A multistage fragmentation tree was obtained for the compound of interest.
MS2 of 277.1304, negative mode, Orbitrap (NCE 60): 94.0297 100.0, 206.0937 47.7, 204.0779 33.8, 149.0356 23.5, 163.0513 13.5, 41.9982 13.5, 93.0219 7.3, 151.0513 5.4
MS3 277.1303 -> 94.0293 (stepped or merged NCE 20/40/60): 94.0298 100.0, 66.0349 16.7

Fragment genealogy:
C13H17N4O3- -(C8H13N3O2)-> C5H4NO-
{"adduct": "[M-H]-", "formula": "C13H18N4O3", "smiles": "CCNC(=O)N1CCN(C(=O)c2cncc(O)c2)CC1"}
